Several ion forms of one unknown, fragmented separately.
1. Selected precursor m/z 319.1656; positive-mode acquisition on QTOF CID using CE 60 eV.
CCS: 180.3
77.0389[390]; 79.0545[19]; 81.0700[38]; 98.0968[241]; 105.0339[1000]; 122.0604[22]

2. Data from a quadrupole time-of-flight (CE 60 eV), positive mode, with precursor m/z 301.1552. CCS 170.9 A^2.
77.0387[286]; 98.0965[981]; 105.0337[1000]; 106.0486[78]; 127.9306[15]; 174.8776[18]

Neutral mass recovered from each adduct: 318.1583 from 319.1656 as [M+H]+, 318.1585 from 301.1552 as [M+H-H2O]+.
1. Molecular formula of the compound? C17H22N2O4
2. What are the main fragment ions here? from the [M+H]+ precursor, 105.0339 C7H5O+, 98.0968 C6H12N+, 81.0700 C6H9+, 77.0389 C6H5+
3. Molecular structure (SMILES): C(=O)(CCNC(=O)c1ccccc1)NC1(C(=O)O)CCCCC1
4. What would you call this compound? 1-[3-(phenylformamido)propanamido]cyclohexane-1-carboxylic acid
